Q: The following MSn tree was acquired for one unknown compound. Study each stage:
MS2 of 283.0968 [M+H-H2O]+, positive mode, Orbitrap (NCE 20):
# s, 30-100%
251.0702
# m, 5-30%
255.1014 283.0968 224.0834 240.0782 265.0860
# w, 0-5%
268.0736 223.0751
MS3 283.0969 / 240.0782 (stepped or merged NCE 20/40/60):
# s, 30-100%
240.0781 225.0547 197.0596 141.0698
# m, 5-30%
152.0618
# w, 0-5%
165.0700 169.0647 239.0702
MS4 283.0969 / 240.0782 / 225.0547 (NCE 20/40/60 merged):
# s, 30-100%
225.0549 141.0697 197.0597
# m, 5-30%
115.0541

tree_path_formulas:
C17H15O4+, minus C2H3O gives C15H12O3+, minus CH3 gives C14H9O3+
Question: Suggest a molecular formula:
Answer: C17H16O5
Question: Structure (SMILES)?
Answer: COc1cccc(C(O)C2OC(=O)c3ccccc32)c1OC
